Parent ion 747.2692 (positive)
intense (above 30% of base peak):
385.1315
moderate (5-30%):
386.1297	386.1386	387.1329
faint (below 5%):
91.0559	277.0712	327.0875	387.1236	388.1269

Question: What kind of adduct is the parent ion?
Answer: [2M+Na]+
Question: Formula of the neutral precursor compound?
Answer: C17H22N4O3S
Question: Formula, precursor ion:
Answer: C34H44N8NaO6S2+
Question: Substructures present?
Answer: lactam, sulfonamide, benzene ring, pyrazole
Question: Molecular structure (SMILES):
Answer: Cc1cc(N2CCCC(NS(=O)(=O)Cc3ccccc3)C2=O)n(C)n1
Question: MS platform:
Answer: Bruker timsTOF Pro 2
Question: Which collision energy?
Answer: 40 eV
Question: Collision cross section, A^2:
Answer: 258.1
